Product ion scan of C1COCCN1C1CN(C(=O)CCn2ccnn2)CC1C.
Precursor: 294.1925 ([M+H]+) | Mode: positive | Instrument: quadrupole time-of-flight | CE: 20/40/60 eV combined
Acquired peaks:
mz: 294.1932, height: 100
mz: 266.1869, height: 9
mz: 225.1603, height: 44
mz: 195.1493, height: 5
mz: 183.1132, height: 38
mz: 155.0820, height: 26
mz: 154.1232, height: 11
mz: 138.0919, height: 11
mz: 112.0761, height: 32
mz: 110.0968, height: 5
mz: 100.0760, height: 27
mz: 84.0809, height: 13
CCS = 159.9
